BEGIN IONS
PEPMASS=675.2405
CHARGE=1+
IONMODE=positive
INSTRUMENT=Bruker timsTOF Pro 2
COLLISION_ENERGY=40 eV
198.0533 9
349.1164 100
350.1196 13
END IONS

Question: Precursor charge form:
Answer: [2M+Na]+
Question: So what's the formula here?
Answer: C18H18N2O4
Question: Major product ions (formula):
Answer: 349.1164 C18H18N2NaO4+; 198.0533 C10H9NNaO2+
Question: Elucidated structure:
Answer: c1c2c([nH]c(=O)c1C(=O)OCc1cccc(C(N)=O)c1)CCCC2
